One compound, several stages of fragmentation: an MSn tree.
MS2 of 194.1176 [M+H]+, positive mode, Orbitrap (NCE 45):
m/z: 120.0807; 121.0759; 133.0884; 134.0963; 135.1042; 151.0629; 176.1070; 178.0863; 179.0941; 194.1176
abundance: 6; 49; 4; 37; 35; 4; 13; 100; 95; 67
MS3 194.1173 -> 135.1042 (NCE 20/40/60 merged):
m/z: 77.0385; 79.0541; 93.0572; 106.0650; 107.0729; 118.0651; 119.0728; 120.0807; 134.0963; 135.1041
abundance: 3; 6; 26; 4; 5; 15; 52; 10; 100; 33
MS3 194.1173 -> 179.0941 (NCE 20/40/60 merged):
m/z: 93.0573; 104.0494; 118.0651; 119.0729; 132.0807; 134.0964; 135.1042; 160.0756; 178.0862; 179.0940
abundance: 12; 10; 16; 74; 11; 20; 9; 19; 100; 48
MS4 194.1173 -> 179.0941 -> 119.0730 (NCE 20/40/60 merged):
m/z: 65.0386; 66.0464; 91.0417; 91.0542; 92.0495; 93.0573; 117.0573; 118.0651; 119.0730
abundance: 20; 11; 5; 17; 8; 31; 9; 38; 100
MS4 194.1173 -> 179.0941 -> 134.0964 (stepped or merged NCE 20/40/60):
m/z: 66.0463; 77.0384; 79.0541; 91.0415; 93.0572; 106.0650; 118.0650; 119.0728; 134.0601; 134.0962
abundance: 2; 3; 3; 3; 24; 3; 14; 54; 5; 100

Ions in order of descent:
C11H16NO2+ -(C2H3O2)-> C9H13N+
C11H16NO2+ -(CH3)-> C10H13NO2+ -(C2H4O2)-> C8H9N+
C11H16NO2+ -(CH3)-> C10H13NO2+ -(CHO2)-> C9H12N+
Formula	C11H15NO2
Smiles	CCc1nc(C(C)C)ccc1C(=O)O
